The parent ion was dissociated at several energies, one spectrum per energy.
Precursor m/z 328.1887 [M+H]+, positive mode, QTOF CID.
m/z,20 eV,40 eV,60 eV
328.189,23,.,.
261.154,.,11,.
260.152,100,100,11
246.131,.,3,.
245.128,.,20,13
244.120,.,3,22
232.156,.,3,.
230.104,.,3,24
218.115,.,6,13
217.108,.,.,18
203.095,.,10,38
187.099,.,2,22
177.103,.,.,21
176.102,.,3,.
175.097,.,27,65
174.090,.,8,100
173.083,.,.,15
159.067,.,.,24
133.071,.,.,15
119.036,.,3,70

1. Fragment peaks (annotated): 260.152 C13H18N5O+; 245.128 C12H15N5O+; 244.120 C12H14N5O+; 230.104 C11H12N5O+; 217.108 C11H13N4O+; 203.095 C10H11N4O+; 187.099 C10H11N4+; 175.097 C9H11N4+
2. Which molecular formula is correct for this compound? C16H21N7O
3. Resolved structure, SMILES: CN(CCn1cccn1)C(=O)c1cc(C(C)(C)C)n2ncnc2n1
